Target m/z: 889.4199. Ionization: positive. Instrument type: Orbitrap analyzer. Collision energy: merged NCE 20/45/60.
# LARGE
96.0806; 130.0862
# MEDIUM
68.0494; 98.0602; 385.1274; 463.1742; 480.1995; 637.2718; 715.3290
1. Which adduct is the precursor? [M+H]+
2. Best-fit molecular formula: C49H54F2N8O6
3. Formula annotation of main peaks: 130.0862 C6H12NO2+
4. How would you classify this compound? Fluorenes
5. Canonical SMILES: COC(=O)NC(C(=O)N1CC2(CC2)CC1c1ncc(-c2ccc3c(c2)C(F)(F)c2cc(-c4ccc5nc(C6C7CCC(C7)N6C(=O)C(NC(=O)OC)C(C)C)[nH]c5c4)ccc2-3)[nH]1)C(C)C
6. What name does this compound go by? Ledipasvir
